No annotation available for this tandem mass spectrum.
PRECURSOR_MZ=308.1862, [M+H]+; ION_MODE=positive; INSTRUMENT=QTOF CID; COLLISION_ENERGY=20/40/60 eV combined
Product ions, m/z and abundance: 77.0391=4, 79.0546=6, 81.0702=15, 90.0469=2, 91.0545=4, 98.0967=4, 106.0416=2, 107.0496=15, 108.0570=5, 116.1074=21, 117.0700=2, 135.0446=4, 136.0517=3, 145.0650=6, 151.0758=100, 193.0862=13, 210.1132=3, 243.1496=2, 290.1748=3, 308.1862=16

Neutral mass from [M+H]+: 308.1862 - 1.0073 = 307.1789 Da.
16 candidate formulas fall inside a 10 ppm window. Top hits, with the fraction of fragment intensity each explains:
C17H25NO4 +1.8 ppm, 99%
C15H27F2NOS +2.5 ppm, 33%
C15H22FN5O -6.2 ppm, 41%
C10H22FN7O3 +6.9 ppm, 37%
Fragment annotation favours C17H25NO4, with a +1.8 ppm error and RDBE of 6.
Formulas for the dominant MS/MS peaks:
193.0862 C11H13O3+, loss of C6H13NO
151.0758 C9H11O2+, loss of C8H15NO2
145.0650 C10H9O+, loss of C7H17NO3
116.1074 C6H14NO+, loss of C11H12O3
107.0496 C7H7O+, loss of C10H19NO3; hydroxybenzyl
81.0702 C6H9+, loss of C11H17NO4
79.0546 C6H7+, loss of C11H19NO4
We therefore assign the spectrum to COc1ccc(CCC(=O)NC2CCC(O)CC2)cc1OC, a compound of formula C17H25NO4.
